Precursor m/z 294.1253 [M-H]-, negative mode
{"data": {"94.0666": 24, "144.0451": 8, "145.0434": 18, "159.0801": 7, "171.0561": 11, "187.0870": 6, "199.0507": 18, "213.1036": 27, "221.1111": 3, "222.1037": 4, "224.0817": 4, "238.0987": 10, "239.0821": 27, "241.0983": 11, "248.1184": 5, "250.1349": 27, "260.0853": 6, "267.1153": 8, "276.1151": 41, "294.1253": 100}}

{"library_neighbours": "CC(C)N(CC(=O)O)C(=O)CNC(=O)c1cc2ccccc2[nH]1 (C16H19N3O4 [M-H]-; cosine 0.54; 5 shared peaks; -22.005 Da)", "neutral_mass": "295.1321", "formula": "C17H17N3O2", "precursor_ion": "C17H16N3O2-", "fragments": "276.1151 C17H14N3O-, 250.1349 C16H16N3-, 213.1036 C13H13N2O-", "groups": "amide, benzene ring, alkyne", "smiles": "C#CCNC(=O)c1ccccc1NC(=O)c1ccc(C)n1C", "instrument": "Bruker timsTOF Pro 2", "collision_energy": "20/40/60 eV combined", "ccs": "172.1"}
